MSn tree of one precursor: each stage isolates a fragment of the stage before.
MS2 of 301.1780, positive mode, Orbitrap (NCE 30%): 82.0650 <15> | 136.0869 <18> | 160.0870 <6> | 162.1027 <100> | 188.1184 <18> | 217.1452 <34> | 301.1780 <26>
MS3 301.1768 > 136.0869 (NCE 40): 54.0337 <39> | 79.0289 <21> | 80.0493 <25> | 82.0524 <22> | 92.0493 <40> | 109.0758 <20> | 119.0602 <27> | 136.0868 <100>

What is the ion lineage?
C15H21N6O+ -(C8H11N3O)-> C7H10N3+
{"adduct": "[M+H]+", "formula": "C15H20N6O", "smiles": "Cc1nc(CN2CCN(c3ccc(C4CC4)nn3)CC2)no1"}
